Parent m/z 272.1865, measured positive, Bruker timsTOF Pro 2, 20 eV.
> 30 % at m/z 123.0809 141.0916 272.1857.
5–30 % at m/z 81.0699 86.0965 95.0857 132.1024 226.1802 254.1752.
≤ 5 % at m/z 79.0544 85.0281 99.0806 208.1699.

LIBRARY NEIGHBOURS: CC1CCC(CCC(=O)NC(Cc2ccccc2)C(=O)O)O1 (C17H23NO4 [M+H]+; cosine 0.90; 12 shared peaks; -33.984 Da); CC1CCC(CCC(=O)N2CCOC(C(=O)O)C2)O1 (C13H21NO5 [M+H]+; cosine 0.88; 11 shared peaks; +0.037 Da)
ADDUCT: [M+H]+
FORMULA: C14H25NO4
GROUPS: carboxylic acid; amide
SMILES: CC1CCC(CCC(=O)NC(C(=O)O)C(C)(C)C)O1
